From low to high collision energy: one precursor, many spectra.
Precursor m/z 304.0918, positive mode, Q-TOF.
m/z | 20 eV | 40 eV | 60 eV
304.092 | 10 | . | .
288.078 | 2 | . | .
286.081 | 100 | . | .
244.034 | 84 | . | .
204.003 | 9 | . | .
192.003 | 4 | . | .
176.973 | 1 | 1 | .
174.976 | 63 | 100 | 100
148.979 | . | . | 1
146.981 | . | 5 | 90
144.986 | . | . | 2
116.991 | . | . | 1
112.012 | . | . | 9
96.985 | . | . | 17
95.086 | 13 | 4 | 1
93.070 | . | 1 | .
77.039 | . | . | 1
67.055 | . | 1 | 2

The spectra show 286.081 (C14H15ClF2NO+) as the strongest signal at low energy, with 174.976 (C7H2ClF2O+) taking its place at high energy.
Q: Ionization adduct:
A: [M+H]+
Q: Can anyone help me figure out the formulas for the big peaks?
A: 286.081 C14H15ClF2NO+; 244.034 C11H9ClF2NO+; 174.976 C7H2ClF2O+; 146.981 C6H2ClF2+; 95.086 C7H11+
Q: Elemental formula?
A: C14H16ClF2NO2
Q: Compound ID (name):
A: 1-[1-(4-chloro-2,5-difluorobenzoyl)pyrrolidin-2-yl]propan-2-ol
Q: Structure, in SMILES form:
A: c1(Cl)cc(F)c(C(=O)N2CCCC2CC(C)O)cc1F
